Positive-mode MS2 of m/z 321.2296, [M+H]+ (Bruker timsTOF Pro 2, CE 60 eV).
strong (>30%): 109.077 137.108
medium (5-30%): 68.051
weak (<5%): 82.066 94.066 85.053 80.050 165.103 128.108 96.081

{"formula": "C17H28N4O2", "smiles": "CCn1nc(C)c(CC(=O)NCC2CN(C3CC3)CCO2)c1C"}
